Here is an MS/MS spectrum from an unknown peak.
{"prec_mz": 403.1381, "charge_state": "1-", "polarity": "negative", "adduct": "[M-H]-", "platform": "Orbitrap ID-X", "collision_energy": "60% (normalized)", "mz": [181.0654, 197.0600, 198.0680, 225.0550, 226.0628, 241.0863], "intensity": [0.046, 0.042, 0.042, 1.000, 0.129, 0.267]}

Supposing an [M-H]- ion, M works out to 403.1381 + 1.0073 = 404.1454 Da.
The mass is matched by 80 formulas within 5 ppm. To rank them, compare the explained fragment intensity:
C25H24O3S +1.9 ppm, 100%
C17H20N6O6 +2.3 ppm, 100%
C21H24O8 -4.3 ppm, 100%
Equal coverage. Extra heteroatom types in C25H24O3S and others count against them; C21H24O8 stands (-4.3 ppm, RDBE 10).
Annotated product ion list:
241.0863 C15H13O3-, loss of an anhydrohexose (C6H10O5)
226.0628 C14H10O3-, loss of C7H13O5
225.0550 C14H9O3-, loss of C7H14O5
198.0680 C13H10O2-, loss of C8H13O6
197.0600 C13H9O2-, loss of C8H14O6
181.0654 C13H9O-, loss of C8H14O7
Candidate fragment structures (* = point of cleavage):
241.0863 *Oc1ccc(C=Cc2cc(O)cc(OC)c2)cc1
226.0628 *Oc1ccc(C=Cc2cc(O)cc(O*)c2)cc1
225.0550 *Oc1ccc(C=Cc2cc(O)cc(O*)c2)cc1
NP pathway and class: Shikimates and Phenylpropanoids; Stilbenoids; Monomeric stilbenes
Genus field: Pinus
The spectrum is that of Pinostilbenoside, C21H24O8, SMILES COc1cc(O)cc(C=Cc2ccc(OC3OC(CO)C(O)C(O)C3O)cc2)c1.
